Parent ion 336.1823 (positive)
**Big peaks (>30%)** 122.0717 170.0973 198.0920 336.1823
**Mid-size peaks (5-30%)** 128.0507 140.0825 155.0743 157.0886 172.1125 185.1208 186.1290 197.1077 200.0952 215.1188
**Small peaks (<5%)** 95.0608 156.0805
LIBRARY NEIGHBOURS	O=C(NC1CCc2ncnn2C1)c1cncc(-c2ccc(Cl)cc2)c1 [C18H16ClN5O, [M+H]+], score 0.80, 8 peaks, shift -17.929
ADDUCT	[M+H]+
NEUTRAL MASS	335.1746
FORMULA	C19H21N5O
PRECURSOR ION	C19H22N5O+
FRAGMENTS	215.1188 C13H15N2O+, 198.0920 C13H12NO+, 172.1125 C12H14N+, 170.0973 C12H12N+, 122.0717 C6H8N3+
NAME	2-(propan-2-yl)-N-{5H,6H,7H,8H-[1,2,4]triazolo[1,5-a]pyridin-6-yl}quinoline-4-carboxamide
SMILES	CC(C)c1cc(C(=O)NC2CCc3ncnn3C2)c2ccccc2n1
INSTRUMENT	Bruker timsTOF Pro 2
COLLISION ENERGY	40 eV
CCS	183.3
